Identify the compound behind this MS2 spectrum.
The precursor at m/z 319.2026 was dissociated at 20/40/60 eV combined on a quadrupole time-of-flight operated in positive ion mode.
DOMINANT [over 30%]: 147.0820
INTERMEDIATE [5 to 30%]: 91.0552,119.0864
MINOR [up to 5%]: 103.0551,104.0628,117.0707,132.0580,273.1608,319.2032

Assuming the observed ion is [M+H]+, M is 319.2026 - 1.0073 = 318.1953 Da.
18 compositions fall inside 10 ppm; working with C18H26N2O3 (+3.1 ppm; RDBE 7).
Main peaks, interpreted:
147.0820 C10H11O+, loss of C8H16N2O2
119.0864 C9H11+, loss of C9H16N2O3
91.0552 C7H7+, loss of C11H20N2O3; benzyl/tropylium
Substructures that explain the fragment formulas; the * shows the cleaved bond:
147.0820 *C(=O)c1ccc(C(C)C)cc1
119.0864 *c1ccc(C(C)C)cc1
Match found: C18H26N2O3 / CCOC(=O)N1CCC(NC(=O)c2ccc(C(C)C)cc2)CC1
